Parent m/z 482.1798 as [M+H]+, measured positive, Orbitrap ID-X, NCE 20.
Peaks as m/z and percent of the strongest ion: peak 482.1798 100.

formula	C25H22F3N5O2
